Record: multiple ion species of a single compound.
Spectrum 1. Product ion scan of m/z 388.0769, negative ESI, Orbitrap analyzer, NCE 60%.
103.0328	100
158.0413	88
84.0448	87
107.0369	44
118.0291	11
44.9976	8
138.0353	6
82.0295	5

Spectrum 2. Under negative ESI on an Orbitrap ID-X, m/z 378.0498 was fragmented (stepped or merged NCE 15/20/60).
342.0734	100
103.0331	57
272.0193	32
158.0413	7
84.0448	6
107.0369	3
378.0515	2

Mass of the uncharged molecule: 343.0787 from 388.0769 as [M+HCOO]-; 343.0804 from 378.0498 as [M+Cl]-.
Formula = C14H15F2N3O3S
Fragments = from the [M+HCOO]- precursor, 118.0291 C7H4NO-, 107.0369 C6H5NO-, 103.0328 C3H7N2S-, 84.0448 C4H6NO-, 82.0295 C4H4NO-
Smiles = CN=C1SC(CC(=O)Nc2ccc(OC(F)F)cc2)C(=O)N1C
